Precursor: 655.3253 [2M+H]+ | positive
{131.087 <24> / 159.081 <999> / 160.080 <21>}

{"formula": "C18H21N3O3", "precursor_ion": "C36H43N6O6+", "rdbe": "10", "smiles": "Cc1noc(C2CC(O)CN2C(=O)c2ccc3c(c2)CCCC3)n1", "instrument": "Bruker timsTOF Pro 2", "collision_energy": "60 eV", "ccs": "253.3"}
